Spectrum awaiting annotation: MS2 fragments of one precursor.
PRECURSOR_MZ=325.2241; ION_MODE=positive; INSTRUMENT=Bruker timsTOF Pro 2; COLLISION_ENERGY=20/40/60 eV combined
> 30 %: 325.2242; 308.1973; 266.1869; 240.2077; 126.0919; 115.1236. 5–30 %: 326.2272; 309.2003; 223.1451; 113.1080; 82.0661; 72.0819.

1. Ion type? [M+H]+
2. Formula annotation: C16H28N4O3
3. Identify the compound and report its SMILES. CCN1CCN(C(=O)CC2CCN(C(=O)CC(N)=O)CC2)CC1
